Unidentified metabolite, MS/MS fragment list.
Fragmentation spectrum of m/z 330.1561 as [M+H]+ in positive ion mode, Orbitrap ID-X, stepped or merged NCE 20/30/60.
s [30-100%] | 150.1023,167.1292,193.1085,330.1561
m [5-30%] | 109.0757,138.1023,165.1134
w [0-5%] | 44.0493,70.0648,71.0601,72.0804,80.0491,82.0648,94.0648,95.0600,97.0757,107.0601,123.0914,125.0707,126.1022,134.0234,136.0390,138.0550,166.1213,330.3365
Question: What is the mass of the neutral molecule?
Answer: 329.1488
Question: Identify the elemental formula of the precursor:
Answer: C16H20N5O3+
Question: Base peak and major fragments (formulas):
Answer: 193.1085 C9H13N4O+; 167.1292 C8H15N4+; 165.1134 C8H13N4+; 150.1023 C8H12N3+; 138.1023 C7H12N3+; 136.0390 C7H6NO2+; 109.0757 C6H9N2+; 44.0493 C2H6N+
Question: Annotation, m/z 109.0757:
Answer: C6H9N2+
Question: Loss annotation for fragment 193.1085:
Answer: C7H7NO2
Question: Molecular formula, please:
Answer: C16H19N5O3
Question: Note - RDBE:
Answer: 10
Question: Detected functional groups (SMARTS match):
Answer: aniline nitrogen, urea, benzene ring, pyrimidine
Question: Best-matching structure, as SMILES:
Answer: Cc1cc(CNC(=O)Nc2ccc3c(c2)OCO3)nc(N(C)C)n1
